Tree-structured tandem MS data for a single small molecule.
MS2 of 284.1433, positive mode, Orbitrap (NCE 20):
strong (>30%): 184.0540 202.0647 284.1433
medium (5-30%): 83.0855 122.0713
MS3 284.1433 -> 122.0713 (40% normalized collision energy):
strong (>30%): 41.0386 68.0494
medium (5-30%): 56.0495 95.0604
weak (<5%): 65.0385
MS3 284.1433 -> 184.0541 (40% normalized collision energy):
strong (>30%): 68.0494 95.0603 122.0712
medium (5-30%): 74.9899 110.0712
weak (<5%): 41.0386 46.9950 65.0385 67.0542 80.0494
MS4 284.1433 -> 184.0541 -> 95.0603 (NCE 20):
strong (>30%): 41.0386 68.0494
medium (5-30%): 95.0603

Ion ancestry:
C13H22N3O2S+ -(C7H14O2S)-> C6H8N3+
C13H22N3O2S+ -(C6H12O)-> C7H10N3OS+
What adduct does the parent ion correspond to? [M+H]+. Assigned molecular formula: C13H21N3O2S. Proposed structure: O=S(=O)(CCn1cc(C2CC2)nn1)C1CCCCC1.
